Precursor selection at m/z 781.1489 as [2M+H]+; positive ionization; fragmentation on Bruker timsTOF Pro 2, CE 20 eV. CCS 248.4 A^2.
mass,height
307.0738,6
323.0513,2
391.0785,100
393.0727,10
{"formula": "C18H18N2O4S2"}
